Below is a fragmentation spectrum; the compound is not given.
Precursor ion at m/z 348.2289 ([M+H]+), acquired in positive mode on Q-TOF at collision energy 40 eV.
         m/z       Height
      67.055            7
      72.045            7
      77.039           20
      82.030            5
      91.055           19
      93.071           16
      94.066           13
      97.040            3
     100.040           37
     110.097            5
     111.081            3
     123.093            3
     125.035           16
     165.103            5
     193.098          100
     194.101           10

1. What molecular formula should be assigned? C19H29N3O3
2. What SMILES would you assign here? C1C(NC(=O)CCc2nnc(C3CCCC3)o2)C2(CCC2)C1OCC
3. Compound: 3-(5-cyclopentyl-1,3,4-oxadiazol-2-yl)-N-{3-ethoxyspiro[3.3]heptan-1-yl}propanamide
